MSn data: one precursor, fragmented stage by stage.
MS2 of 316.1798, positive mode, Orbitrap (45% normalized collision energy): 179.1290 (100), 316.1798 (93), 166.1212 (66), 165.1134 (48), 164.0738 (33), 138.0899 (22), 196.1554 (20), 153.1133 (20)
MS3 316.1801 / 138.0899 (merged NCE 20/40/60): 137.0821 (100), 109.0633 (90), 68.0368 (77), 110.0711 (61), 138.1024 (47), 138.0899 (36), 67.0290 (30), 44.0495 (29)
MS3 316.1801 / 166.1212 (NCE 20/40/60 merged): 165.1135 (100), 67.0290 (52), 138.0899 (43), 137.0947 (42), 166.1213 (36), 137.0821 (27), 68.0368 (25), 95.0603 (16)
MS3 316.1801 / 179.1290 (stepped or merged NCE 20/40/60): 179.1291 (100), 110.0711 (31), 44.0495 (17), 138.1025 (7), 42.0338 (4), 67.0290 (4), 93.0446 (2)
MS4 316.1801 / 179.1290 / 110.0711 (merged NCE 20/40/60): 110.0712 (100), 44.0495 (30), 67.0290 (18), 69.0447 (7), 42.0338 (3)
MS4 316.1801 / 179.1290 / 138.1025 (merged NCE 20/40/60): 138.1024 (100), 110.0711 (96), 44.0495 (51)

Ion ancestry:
C13H26N5O2S+, minus C7H16NO2S gives C6H10N4+
C13H26N5O2S+, minus C5H12NO2S gives C8H14N4+
C13H26N5O2S+, minus C4H11NO2S gives C9H15N4+, minus C4H7N gives C5H8N3+
C13H26N5O2S+, minus C4H11NO2S gives C9H15N4+, minus C2H3N gives C7H12N3+
By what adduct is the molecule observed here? [M+H]+. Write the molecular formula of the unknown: C13H25N5O2S. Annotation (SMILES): N(CC)c1cc(NCCNS(=O)(=O)CCCC)nc(C)n1.
